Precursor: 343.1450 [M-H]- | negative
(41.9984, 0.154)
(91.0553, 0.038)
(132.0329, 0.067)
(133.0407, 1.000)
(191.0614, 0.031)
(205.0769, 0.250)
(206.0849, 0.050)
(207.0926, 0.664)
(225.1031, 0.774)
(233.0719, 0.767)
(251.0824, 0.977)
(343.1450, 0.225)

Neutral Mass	344.1525
Formula	C22H20N2O2
Precursor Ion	C22H19N2O2-
Fragments	251.0824 C15H11N2O2-; 233.0719 C15H9N2O-; 225.1031 C14H13N2O-; 207.0926 C14H11N2-; 133.0407 C7H5N2O-
Groups	amide; benzene ring
Smiles	Cc1ccccc1C(=O)Nc1ccccc1NC(=O)c1ccccc1C
Name	2-methyl-N-{2-[(2-methylbenzoyl)amino]phenyl}benzamide
Instrument	Orbitrap ID-X, MSn scans merged into one pseudo-MS2
Collision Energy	stepped or merged NCE 20/40/45/60
